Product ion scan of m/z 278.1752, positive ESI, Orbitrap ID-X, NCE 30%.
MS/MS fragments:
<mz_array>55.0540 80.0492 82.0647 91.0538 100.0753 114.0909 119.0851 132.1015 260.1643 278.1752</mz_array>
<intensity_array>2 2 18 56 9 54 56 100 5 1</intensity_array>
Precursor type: [M+H]+
Neutral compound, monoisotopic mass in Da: 277.1678
Based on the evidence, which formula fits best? C16H23NO3
Which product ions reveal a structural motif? 91.0538 = benzyl/tropylium
Anyone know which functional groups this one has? amide; alcohol; methoxy; benzene ring; pyrrolidine
What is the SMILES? CCC(C(=O)N1CC(OC)CC1CO)c1ccccc1
